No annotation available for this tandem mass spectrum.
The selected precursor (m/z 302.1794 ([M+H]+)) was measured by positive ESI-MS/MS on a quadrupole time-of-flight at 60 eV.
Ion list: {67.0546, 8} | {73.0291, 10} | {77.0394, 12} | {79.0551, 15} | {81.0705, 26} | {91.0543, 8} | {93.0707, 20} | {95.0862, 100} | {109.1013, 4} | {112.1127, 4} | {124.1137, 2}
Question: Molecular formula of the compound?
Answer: C15H27NO3S
Question: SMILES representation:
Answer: CC(C)C1N(C(=O)CCS(C)(=O)=O)CC12CCCCC2
